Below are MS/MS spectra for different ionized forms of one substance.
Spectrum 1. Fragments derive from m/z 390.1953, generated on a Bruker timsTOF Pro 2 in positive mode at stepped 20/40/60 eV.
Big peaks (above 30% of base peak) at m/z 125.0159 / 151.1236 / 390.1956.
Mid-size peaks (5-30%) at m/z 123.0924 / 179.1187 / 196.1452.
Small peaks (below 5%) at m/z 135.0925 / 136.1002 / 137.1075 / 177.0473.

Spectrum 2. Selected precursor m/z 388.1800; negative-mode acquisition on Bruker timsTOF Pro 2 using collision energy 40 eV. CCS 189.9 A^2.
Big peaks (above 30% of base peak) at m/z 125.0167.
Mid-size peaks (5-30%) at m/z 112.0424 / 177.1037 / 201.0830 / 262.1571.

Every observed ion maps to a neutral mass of 389.1880 from 390.1953 as [M+H]+; 389.1873 from 388.1800 as [M-H]-.
Q: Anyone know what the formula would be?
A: C21H28ClN3O2
Q: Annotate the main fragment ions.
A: from the [M+H]+ precursor, 196.1452 C10H18N3O+; 179.1187 C10H15N2O+; 151.1236 C9H15N2+; 125.0159 C7H6Cl+; 123.0924 C7H11N2+
Q: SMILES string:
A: CCc1nn(C)c(CC)c1CC(=O)NC1(Cc2ccc(Cl)cc2)CCOC1
